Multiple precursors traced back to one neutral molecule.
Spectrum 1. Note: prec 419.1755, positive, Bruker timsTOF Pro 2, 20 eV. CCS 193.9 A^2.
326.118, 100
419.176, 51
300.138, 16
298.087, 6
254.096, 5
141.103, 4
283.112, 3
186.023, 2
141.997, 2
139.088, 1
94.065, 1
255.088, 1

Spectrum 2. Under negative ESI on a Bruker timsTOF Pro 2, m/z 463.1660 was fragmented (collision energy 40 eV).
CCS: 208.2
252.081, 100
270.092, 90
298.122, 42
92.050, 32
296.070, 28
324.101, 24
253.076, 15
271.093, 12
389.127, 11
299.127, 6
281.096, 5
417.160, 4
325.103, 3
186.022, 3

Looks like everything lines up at 418.1682 from 419.1755 as [M+H]+; 418.1678 from 463.1660 as [M+HCOO]- neutral.
formula: C20H26N4O4S
fragments: from the [M+HCOO]- precursor, 298.122 C13H20N3O3S-, 296.070 C12H14N3O4S-, 270.092 C11H16N3O3S-, 252.081 C11H14N3O2S-, 92.050 C6H6N-
smiles: CCOc1ccncc1S(=O)(=O)N1CCCCC1CNC(=O)Nc1ccccc1
